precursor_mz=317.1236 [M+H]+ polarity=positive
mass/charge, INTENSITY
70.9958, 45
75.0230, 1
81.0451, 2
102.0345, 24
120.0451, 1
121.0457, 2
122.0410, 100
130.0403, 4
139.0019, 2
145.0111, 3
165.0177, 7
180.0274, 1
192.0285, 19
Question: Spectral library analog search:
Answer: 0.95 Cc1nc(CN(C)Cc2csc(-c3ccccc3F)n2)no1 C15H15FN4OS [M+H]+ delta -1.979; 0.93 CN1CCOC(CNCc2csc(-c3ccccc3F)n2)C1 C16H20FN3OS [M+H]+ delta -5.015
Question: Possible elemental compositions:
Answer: C16H17FN4S (+1.7 ppm), C13H18F2N4OS (-1.9 ppm), C11H23F2N2O2PS (-7.2 ppm), C11H24O8S (-9.1 ppm); 52 CHNOPSFCl formulas within 10 ppm
Question: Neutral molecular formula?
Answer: C16H17FN4S
Question: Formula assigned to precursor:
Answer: C16H18FN4S+
Question: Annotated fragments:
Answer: 192.0285 C10H7FNS+, 145.0111 C9H5S+
Question: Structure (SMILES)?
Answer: CC(Cn1cccn1)NCc1csc(-c2ccccc2F)n1
Question: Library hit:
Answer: {[2-(2-fluorophenyl)-1,3-thiazol-4-yl]methyl}[1-(1H-pyrazol-1-yl)propan-2-yl]amine
Question: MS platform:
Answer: Bruker timsTOF Pro 2
Question: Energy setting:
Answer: 60 eV
Question: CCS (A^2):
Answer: 172.8
